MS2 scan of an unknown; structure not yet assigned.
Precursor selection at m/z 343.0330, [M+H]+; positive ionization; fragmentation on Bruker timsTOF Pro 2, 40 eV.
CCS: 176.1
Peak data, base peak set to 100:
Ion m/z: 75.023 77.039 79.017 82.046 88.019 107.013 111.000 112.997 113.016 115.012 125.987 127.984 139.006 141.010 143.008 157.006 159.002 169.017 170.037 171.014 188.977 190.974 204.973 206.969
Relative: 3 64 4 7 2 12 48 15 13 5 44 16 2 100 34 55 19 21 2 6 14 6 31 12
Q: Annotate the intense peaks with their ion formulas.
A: 188.977 C7H6ClO2S+; 111.000 C6H4Cl+; 82.046 C2H6F2N+; 77.039 C6H5+; 75.023 C6H3+
Q: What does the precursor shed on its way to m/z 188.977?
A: C4H8F2N2O2
Q: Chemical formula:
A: C11H13ClF2N2O4S
Q: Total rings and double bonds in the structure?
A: 5
Q: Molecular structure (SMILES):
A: C(NS(=O)(=O)c1ccc(OC)c(Cl)c1)C(=O)NCC(F)F
Q: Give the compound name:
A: 2-(3-chloro-4-methoxybenzenesulfonamido)-N-(2,2-difluoroethyl)acetamide
